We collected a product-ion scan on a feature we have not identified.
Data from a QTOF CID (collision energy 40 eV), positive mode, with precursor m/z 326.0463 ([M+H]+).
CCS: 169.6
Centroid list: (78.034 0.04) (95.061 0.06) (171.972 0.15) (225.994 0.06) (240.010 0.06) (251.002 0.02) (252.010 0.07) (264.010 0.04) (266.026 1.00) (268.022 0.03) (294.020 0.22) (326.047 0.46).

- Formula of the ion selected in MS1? C14H14Cl2N3O2+
- Can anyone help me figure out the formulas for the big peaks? 294.020 C13H10Cl2N3O+; 266.026 C12H10Cl2N3+; 252.010 C11H8Cl2N3+
- Peak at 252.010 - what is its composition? C11H8Cl2N3+
- What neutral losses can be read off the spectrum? CH4O (methanol) to 294.020; C3H6O2 (C3H6O2 (methyl acetate or propionic acid)) to 252.010
- Predicted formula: C14H13Cl2N3O2
- Unsaturation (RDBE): 9
- What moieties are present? ester; methoxy; benzene ring; aryl chloride
- Enter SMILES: COC(=O)C1CCc2nnc(-c3ccc(Cl)cc3Cl)n2C1
